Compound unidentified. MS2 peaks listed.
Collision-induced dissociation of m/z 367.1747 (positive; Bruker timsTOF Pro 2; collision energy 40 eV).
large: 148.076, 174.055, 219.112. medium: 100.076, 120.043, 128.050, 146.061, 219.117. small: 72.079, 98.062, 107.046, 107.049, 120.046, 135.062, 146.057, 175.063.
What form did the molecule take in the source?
[M+Na]+
If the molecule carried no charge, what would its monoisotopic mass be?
344.1848
Which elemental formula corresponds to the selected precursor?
C18H24N4NaO3+
m/z 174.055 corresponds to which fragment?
C10H8NO2+
What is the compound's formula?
C18H24N4O3
SMILES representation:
CN(C)C(=O)C1CN(Cc2noc(C(C)(C)C)n2)c2ccccc2O1
